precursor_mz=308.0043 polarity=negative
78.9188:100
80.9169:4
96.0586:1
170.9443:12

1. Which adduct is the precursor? [M-H]-
2. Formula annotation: C12H12BrN3O2
3. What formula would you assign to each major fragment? 170.9443 C6H4BrO-; 78.9188 Br-
4. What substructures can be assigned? amide, benzene ring, pyrazole, aryl bromide
5. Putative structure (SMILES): Brc1ccc(OCC(=O)Nc2cc(C)n[nH]2)cc1
6. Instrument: Bruker timsTOF Pro 2
7. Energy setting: 60 eV
8. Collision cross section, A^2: 164.7
